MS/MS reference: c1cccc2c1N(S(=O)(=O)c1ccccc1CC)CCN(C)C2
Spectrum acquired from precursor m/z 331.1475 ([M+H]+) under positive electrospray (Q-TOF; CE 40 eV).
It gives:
30-100% | 118.0655 [C8H8N+] / 117.0578 [C8H7N+] / 130.0658 [C9H8N+]
5-30% | 147.0926 [C9H11N2+] / 161.1083 [C10H13N2+] / 133.0774 [C8H9N2+] / 134.0849 [C8H10N2+] / 132.0810 [C9H10N+]
0-5% | 91.0544 [C7H7+] / 120.0812 [C8H10N+] / 146.0973 [C10H12N+]
